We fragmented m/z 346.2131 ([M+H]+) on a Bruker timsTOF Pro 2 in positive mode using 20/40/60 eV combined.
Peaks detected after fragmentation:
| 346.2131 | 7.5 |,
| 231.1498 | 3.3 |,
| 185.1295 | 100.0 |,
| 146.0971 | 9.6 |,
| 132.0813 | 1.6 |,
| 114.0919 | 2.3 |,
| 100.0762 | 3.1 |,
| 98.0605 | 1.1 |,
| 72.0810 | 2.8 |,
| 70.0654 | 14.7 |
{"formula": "C19H27N3O3", "smiles": "CC(C(=O)N1CCCc2ccccc21)N(C)CC(=O)N1CCOCC1"}
